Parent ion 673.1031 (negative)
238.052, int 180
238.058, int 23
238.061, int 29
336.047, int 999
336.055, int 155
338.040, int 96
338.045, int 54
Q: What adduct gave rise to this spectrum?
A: [2M-H]-
Q: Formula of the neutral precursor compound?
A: C14H15N3O3S2
Q: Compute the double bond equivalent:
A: 9
Q: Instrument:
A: Bruker timsTOF Pro 2
Q: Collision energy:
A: 40 eV
Q: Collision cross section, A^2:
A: 291.5
